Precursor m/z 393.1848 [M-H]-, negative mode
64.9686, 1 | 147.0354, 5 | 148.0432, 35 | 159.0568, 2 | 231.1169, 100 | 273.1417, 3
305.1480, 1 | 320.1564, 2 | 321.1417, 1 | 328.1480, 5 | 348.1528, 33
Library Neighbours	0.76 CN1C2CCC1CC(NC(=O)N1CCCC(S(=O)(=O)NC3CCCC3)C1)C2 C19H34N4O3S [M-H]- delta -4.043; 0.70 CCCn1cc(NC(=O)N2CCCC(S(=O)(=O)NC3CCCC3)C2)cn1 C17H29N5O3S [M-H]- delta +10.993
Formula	C20H30N2O4S
Fragments	348.1528 C18H24N2O3S-, 231.1169 C10H19N2O2S-, 148.0432 C5H10NO2S-
Smiles	COCc1cccc(CC(=O)N2CCCC(S(=O)(=O)NC3CCCC3)C2)c1
Instrument	Bruker timsTOF Pro 2
Collision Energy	40 eV
Ccs	201.4
